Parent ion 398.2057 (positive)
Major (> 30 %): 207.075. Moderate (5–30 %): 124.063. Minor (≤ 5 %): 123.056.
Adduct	[M+H]+
Candidate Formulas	C20H26F3N3O2 (+1.8 ppm), C18H31N5OS2 (+3.6 ppm), C13H29FN7O4P (-4.6 ppm), C15H27N9O2S (-6.1 ppm); 70 CHNOPSFCl formulas within 10 ppm
Formula	C20H26F3N3O2
Groups	tertiary amine, benzene ring, piperidine, pyrazole, trifluoromethyl
Name	4-(benzyloxy)-1-{[1,3-dimethyl-5-(2,2,2-trifluoroethoxy)-1H-pyrazol-4-yl]methyl}piperidine
Smiles	Cc1nn(C)c(OCC(F)(F)F)c1CN1CCC(OCc2ccccc2)CC1
Instrument	Bruker timsTOF Pro 2
Collision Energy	40 eV
Ccs	192.3
